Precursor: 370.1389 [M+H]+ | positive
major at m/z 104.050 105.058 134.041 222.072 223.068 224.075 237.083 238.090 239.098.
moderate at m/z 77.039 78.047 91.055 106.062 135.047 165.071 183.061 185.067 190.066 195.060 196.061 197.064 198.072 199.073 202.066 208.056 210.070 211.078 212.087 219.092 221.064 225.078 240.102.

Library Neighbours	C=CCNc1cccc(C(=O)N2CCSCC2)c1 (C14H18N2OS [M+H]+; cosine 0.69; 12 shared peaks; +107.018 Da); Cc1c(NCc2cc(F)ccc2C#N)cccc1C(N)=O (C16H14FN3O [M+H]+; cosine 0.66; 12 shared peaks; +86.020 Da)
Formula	C20H20FN3OS
Fragments	239.098 C15H12FN2+; 238.090 C15H11FN2+; 224.075 C14H9FN2+; 223.068 C14H8FN2+; 222.072 C15H9FN+
Groups	amide; aniline nitrogen; nitrile; thioether; benzene ring; aryl fluoride
Smiles	Cc1c(NCc2cc(F)ccc2C#N)cccc1C(=O)N1CCSCC1
Instrument	Bruker timsTOF Pro 2
Collision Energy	60 eV
Ccs	182.5
